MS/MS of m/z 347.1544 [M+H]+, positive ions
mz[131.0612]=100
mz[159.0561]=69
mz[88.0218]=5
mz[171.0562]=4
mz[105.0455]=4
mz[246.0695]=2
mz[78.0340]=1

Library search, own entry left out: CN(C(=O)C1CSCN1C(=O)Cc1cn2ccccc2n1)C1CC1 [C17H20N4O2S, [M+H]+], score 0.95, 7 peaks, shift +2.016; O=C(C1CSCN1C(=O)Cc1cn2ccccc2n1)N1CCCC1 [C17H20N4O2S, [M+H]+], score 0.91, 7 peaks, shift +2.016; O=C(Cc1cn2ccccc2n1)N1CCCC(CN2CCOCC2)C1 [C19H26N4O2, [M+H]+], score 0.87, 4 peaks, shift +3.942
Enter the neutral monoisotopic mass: 346.1463
Which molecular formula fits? C17H22N4O2S
Which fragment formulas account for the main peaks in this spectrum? 171.0562 C10H7N2O+, 159.0561 C9H7N2O+, 131.0612 C8H7N2+, 88.0218 C3H6NS+
In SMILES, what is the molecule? CC(C)N(C)C(=O)C1CSCN1C(=O)Cc1cn2ccccc2n1
Instrument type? Bruker timsTOF Pro 2
Energy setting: 40 eV
CCS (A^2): 179.7
